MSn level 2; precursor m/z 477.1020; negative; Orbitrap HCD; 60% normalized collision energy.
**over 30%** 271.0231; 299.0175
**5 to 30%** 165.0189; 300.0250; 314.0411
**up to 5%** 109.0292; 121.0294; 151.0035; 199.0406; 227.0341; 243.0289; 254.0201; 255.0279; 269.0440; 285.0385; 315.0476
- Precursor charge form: [M-H]-
- Monoisotopic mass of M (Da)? 478.1111
- Candidate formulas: C11H23F4N4O10P (+1.0 ppm), C14H22F3N4O9P (+3.4 ppm), C22H22O12 (-3.9 ppm); 223 CHNOPSFCl formulas within 5 ppm
- Molecular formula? C22H22O12
- What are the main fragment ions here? 314.0411 C16H10O7-; 299.0175 C15H7O7-; 271.0231 C14H7O6-
- To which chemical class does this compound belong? Flavonoids / Flavonoid glycosides
- Assign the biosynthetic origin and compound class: Shikimates and Phenylpropanoids; Flavonoids; Flavonols
- What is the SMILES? COc1cc(O)c2c(=O)c(OC3OC(CO)C(O)C(O)C3O)c(-c3ccc(O)c(O)c3)oc2c1
- Which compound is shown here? Rhamnetin 3-O-
- Biological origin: Oxytropis strobilacea, Oxytropis racemosa
